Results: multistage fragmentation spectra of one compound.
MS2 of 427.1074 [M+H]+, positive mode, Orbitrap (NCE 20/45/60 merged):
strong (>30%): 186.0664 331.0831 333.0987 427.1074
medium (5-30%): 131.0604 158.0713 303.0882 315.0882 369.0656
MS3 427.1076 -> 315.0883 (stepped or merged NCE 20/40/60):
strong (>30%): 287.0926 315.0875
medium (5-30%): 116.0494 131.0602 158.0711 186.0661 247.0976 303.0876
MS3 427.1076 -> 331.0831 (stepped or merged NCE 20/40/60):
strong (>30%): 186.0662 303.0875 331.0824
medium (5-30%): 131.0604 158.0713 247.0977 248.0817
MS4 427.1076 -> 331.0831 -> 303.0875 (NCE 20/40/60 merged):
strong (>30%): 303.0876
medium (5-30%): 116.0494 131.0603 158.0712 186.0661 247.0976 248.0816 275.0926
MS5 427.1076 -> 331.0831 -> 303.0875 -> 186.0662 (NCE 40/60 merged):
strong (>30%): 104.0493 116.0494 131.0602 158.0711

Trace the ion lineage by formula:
C20H19N4O5S+ -(C2H8O3S)-> C18H11N4O2+
C20H19N4O5S+ -(C2H8O2S)-> C18H11N4O3+ -(CO)-> C17H11N4O2+
- Neutral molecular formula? C20H18N4O5S
- Predicted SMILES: COc1cccc(-c2nc3c(c(S(C)(=O)=O)nn3-c3ccccc3)c(=O)[nH]2)c1OC
- Chemical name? 6-(2,3-dimethoxyphenyl)-3-(methylsulfonyl)-1-phenyl-1,5-dihydro-4H-pyrazolo[3,4-d]pyrimidin-4-one
